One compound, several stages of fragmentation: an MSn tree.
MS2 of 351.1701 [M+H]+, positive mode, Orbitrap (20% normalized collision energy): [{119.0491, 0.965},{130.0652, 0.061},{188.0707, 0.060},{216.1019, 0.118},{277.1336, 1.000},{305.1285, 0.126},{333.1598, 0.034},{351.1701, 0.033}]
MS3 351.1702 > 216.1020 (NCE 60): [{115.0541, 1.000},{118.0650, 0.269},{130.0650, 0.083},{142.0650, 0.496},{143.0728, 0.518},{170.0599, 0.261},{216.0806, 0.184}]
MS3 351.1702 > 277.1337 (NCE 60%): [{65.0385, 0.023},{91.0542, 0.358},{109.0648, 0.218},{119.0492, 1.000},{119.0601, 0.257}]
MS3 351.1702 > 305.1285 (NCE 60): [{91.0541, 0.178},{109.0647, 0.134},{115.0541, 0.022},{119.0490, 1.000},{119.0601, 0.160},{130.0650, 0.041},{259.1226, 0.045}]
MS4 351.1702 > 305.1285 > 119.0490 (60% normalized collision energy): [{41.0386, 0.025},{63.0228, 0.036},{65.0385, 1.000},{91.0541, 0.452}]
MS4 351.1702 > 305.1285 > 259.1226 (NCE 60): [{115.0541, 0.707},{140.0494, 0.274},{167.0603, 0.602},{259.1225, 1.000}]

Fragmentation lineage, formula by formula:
C21H23N2O3+ -(C8H9NO)-> C13H14NO2+
C21H23N2O3+ -(C3H6O2)-> C18H17N2O+
C21H23N2O3+ -(C2H6O)-> C19H17N2O2+ -(C11H10N2O)-> C8H7O+
C21H23N2O3+ -(C2H6O)-> C19H17N2O2+ -(CH2O2)-> C18H15N2+
1. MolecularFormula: C21H22N2O3
2. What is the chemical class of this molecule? Benzoic acids and derivatives
3. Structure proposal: CCOC(=O)C(Cc1c[nH]c2ccccc12)NC(=O)c1ccc(C)cc1
